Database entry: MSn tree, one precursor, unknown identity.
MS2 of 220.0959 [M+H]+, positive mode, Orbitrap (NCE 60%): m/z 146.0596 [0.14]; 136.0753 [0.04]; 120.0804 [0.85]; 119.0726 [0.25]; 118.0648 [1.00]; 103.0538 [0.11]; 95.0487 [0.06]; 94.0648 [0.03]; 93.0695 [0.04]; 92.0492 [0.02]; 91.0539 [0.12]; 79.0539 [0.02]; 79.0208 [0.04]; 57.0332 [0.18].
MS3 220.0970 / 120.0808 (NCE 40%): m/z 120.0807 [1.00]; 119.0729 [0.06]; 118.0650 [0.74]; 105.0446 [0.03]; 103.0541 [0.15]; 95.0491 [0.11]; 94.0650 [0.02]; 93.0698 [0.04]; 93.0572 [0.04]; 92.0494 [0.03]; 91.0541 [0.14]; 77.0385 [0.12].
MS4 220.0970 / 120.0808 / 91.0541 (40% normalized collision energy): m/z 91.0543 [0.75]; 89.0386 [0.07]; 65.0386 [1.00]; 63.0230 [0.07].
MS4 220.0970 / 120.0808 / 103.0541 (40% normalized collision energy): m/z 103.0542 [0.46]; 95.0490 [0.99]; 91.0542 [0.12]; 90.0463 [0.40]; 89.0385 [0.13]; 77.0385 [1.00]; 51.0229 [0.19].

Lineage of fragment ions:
C12H14NO3+, minus C4H4O3 gives C8H10N+, minus CH3N gives C7H7+
C12H14NO3+, minus C4H4O3 gives C8H10N+, minus H3N gives C8H7+
{"formula": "C12H13NO3", "smiles": "c12cc(C(=O)O)ccc1N(C(=O)CC)CC2", "name": "1-Propionylindoline-5-carboxylic acid"}
